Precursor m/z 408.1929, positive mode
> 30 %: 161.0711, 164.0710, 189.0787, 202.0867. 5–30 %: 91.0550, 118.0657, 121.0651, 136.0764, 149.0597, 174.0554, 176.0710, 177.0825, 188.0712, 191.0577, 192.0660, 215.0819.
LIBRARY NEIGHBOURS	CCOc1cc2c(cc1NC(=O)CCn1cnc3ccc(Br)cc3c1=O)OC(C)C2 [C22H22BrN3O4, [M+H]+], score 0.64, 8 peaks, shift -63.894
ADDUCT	[M+H]+
FORMULA	C23H25N3O4
FRAGMENTS	202.0867 C12H12NO2+, 164.0710 C9H10NO2+, 161.0711 C9H9N2O+
DIAGNOSTIC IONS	91.0550 = benzyl/tropylium
SMILES	CCOc1cc2c(cc1NC(=O)CCn1cnc3c(C)cccc3c1=O)OC(C)C2
INSTRUMENT	Bruker timsTOF Pro 2
COLLISION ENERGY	60 eV
CCS	205.5
